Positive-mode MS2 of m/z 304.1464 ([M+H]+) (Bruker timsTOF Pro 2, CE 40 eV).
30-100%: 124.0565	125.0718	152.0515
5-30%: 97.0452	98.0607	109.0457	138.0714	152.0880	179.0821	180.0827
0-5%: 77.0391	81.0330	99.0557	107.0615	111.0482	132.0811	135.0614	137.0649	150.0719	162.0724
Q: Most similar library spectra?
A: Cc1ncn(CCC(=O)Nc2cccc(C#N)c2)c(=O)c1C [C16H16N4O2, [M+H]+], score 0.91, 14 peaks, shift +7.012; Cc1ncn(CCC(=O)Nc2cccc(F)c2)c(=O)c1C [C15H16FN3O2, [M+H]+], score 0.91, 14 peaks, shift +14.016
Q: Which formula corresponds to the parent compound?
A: C16H18FN3O2
Q: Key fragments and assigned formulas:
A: 180.0827 C10H11FNO+; 179.0821 C9H11N2O2+; 152.0880 C9H11FN+; 152.0515 C8H7FNO+; 138.0714 C8H9FN+; 124.0565 C7H7FN+; 109.0457 C7H6F+; 97.0452 C6H6F+
Q: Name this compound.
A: 3-(4,5-dimethyl-6-oxo-1,6-dihydropyrimidin-1-yl)-N-(3-fluoro-4-methylphenyl)propanamide
Q: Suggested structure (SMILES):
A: Cc1ccc(NC(=O)CCn2cnc(C)c(C)c2=O)cc1F
